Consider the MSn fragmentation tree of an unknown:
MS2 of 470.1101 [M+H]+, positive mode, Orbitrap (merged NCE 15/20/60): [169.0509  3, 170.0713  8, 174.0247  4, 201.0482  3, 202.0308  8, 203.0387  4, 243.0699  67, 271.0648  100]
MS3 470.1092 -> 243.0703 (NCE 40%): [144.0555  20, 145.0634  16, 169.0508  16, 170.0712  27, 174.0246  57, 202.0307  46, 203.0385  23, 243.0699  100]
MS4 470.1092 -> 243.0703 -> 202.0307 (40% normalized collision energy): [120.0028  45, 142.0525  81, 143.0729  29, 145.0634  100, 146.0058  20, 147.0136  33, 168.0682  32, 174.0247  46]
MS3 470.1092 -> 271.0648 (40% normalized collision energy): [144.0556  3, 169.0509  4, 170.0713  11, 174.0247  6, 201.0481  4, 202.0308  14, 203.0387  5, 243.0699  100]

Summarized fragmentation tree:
C25H20N5OS2+ -(C13H9NOS)-> C12H11N4S+ -(C3H5)-> C9H6N4S+
C25H20N5OS2+ -(C12H9NS)-> C13H11N4OS+
{"formula": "C25H19N5OS2", "smiles": "CCC(Sc1nnc2c(n1)[nH]c1ccccc12)C(=O)N1c2ccccc2Sc2ccccc21", "name": "inauhzin"}
